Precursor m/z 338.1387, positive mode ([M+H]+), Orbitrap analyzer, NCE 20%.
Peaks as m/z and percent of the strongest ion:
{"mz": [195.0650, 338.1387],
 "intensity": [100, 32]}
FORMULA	C20H19NO4
NAME	2,4,5-trimethoxy-N-(1-naphthyl)benzamide
SMILES	COc1cc(OC)c(C(=O)Nc2cccc3ccccc23)cc1OC
